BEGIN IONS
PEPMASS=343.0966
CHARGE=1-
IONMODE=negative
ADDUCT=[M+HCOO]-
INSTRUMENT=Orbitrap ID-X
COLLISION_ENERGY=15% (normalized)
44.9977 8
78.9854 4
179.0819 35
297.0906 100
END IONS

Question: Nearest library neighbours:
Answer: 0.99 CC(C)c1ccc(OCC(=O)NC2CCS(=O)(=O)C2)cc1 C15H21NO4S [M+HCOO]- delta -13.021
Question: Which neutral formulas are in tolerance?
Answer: C16H15ClN4 (-0.4 ppm), C13H18N2O4S (-1.1 ppm), C21H14O2 (-3.3 ppm), C14H19FN2S2 (+3.4 ppm), C10H19FN2O5S (-4.9 ppm); 21 CHNOPSFCl formulas within 5 ppm
Question: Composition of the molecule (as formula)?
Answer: C13H18N2O4S
Question: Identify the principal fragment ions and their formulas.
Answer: 297.0906 C13H17N2O4S-, 179.0819 C9H11N2O2-, 78.9854 CH3O2S-
Question: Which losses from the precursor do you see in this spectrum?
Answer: CH2O2 (formic acid from the adduct) to 297.0906
Question: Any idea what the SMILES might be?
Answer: O=C(NCCc1ccc(O)cc1)NC1CCS(=O)(=O)C1
